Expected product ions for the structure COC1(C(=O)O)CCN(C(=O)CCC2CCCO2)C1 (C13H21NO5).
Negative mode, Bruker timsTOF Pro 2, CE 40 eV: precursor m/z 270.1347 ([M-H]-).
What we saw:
picco 112.0772: 4
picco 124.0777: 12
picco 142.0860: 10
picco 144.0674: 100
picco 196.1327: 8
picco 226.1473: 2
picco 238.1080: 3
picco 270.1362: 4
Collision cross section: 165.7
